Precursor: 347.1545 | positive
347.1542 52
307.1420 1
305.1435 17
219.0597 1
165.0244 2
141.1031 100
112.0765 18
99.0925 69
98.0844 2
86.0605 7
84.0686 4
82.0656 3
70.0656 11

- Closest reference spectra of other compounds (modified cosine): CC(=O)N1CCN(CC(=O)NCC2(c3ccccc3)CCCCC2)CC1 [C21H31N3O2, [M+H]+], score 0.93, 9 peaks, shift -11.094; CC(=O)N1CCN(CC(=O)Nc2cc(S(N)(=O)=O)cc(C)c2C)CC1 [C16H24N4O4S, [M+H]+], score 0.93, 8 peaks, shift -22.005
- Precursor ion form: [M+H]+
- How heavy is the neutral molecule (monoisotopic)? 346.1463
- Write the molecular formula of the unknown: C17H22N4O2S
- Top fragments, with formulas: 305.1435 C15H21N4OS+, 141.1031 C7H13N2O+, 112.0765 C6H10NO+, 99.0925 C5H11N2+, 86.0605 C4H8NO+, 84.0686 C4H8N2+, 82.0656 C5H8N+, 70.0656 C4H8N+
- Rings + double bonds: 9
- Give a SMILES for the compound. CC(=O)N1CCN(CC(=O)NCCc2nc3ccccc3s2)CC1
- Instrument: Bruker timsTOF Pro 2
- CE: stepped 20/40/60 eV
- CCS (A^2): 183.8
